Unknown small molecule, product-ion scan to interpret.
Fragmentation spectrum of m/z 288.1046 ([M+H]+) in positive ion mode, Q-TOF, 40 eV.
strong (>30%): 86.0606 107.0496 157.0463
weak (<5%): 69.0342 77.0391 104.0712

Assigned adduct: [M+H]+. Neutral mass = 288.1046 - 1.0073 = 287.0973 Da.
Taking C13H15F2NO4 from the 32 candidates at 10 ppm (+1.4 ppm error, RDBE 6).
Can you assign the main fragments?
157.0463 C8H7F2O+, loss of C5H9NO3
107.0496 C7H7O+, loss of C6H9F2NO3; hydroxybenzyl
86.0606 C4H8NO+, loss of C9H8F2O3
77.0391 C6H5+, loss of C7H11F2NO4; phenyl
Possible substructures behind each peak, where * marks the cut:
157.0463 *Cc1ccc(OC(F)F)cc1
107.0496 *Cc1ccc(O*)cc1
77.0391 *c1ccc(*)cc1
Record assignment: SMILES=CC(CNC(=O)Cc1ccc(OC(F)F)cc1)C(=O)O; formula=C13H15F2NO4
